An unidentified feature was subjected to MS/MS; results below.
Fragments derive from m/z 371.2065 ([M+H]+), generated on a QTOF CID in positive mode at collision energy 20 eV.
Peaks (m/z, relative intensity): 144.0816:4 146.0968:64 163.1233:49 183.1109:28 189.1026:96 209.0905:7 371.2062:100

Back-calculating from [M+H]+, 371.2065 - 1.0073 yields a neutral mass of 370.1992 Da.
Even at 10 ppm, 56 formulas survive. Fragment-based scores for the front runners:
C14H27N8O2P -0.6 ppm, 100%
C13H23FN10O2 +0.7 ppm, 100%
C15H27ClN8O -1.1 ppm, 100%
C18H25F3N4O +3.2 ppm, 100%
C16H22N10O +3.8 ppm, 100%
Fragment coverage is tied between C18H25F3N4O and C16H22N10O; the assignment is C18H25F3N4O (+3.2 ppm, RDBE 7).
Peak-by-peak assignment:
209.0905 C8H12F3N2O+, loss of C10H14N2
189.1026 C11H13N2O+, loss of C7H13F3N2
183.1109 C7H14F3N2+, loss of C11H12N2O
163.1233 C10H15N2+, loss of C8H11F3N2O
146.0968 C10H12N+, loss of C8H14F3N3O
These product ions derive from c1cccc2c1C(NC(=O)NCC1CCN(CC(F)(F)F)C1)CN(C)C2, molecular formula C18H25F3N4O.
